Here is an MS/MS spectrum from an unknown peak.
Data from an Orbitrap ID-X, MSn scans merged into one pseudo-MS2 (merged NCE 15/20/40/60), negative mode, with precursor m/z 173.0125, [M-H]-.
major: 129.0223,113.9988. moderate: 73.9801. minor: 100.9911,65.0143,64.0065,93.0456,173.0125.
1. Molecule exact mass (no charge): 174.0196
2. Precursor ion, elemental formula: C6H6ClN2O2-
3. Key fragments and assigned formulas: 129.0223 C5H6ClN2-, 113.9988 C4H3ClN2-
4. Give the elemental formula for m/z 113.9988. C4H3ClN2-
5. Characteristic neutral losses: CO2 (carbon dioxide) to 129.0223
6. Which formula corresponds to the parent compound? C6H7ClN2O2
7. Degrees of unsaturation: 4
8. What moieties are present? carboxylic acid; pyrazole; aryl chloride
9. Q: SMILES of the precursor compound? CCc1[nH]nc(C(=O)O)c1Cl
